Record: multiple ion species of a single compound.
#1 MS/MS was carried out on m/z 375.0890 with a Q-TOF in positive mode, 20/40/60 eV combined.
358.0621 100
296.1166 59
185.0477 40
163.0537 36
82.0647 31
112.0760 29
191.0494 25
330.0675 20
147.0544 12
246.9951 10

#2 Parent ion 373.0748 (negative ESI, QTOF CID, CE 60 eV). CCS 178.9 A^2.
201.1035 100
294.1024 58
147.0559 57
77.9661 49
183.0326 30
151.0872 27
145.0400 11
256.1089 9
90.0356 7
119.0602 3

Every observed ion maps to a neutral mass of 374.0817 from 375.0890 as [M+H]+, 374.0821 from 373.0748 as [M-H]-.
Which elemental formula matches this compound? C14H19ClN4O4S. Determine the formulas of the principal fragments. from the [M+H]+ precursor, 358.0621 C14H17ClN3O4S+, 296.1166 C14H19ClN3O2+, 185.0477 C8H10ClN2O+, 163.0537 C5H11N2O2S+, 82.0647 C5H8N+. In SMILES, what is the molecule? CNC(=O)c1cc(NC(=O)C2CCN(S(N)(=O)=O)CC2)ccc1Cl.
